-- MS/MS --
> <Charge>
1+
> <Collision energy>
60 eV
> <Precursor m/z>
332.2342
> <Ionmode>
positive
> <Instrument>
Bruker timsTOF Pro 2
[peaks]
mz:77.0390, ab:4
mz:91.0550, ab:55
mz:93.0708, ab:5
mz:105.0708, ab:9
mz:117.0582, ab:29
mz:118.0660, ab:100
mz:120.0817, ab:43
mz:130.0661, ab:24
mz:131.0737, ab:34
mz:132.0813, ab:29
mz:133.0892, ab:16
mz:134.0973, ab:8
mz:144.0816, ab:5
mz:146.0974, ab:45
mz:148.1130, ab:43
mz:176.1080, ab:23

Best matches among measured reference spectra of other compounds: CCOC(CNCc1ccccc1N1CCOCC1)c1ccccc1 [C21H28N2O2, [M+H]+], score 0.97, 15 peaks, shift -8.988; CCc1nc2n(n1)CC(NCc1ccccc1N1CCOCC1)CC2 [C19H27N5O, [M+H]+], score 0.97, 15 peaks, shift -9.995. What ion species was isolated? [M+H]+. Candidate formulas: C16H30FN3O3 (-0.6 ppm), C18H34ClNO2 (-2.7 ppm), C19H29N3O2 (+2.9 ppm), C14H30ClN7 (+5.4 ppm); 13 CHNOPSFCl formulas within 10 ppm. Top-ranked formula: C19H29N3O2. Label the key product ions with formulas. 148.1130 C10H14N+; 146.0974 C10H12N+; 132.0813 C9H10N+; 131.0737 C9H9N+; 120.0817 C8H10N+; 118.0660 C8H8N+; 117.0582 C8H7N+; 91.0550 C7H7+. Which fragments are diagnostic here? 91.0550 = benzyl/tropylium. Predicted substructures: secondary amine; tertiary amine; aniline nitrogen; benzene ring; morpholine. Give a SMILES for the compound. c1ccc(N2CCOCC2)c(CNCC2CN(C3CC3)CCO2)c1.
